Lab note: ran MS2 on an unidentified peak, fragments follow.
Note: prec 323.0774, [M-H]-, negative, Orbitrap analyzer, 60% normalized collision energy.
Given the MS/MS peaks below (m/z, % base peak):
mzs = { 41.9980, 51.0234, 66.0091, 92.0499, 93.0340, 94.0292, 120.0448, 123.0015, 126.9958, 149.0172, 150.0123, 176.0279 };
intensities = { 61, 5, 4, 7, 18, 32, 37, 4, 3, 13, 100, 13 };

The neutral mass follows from [M-H]- as 323.0774 + 1.0073 = 324.0847 Da.
Taking C14H14F2N4OS from the 36 candidates at 5 ppm (-3.0 ppm error, RDBE 9).
Sub-formulas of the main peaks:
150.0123 C6H4N3S-, loss of C8H9F2NO
120.0448 C7H6NO-, loss of C7H7F2N3S
94.0292 C5H4NO-, loss of C9H9F2N3S
93.0340 C6H5O-, loss of C8H8F2N4S
41.9980 CNO-, loss of C13H13F2N3S; cyanate
The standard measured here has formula C14H14F2N4OS and structure O=C(NC1CN(c2ncnc3ccsc23)C1)C1CC(F)(F)C1.
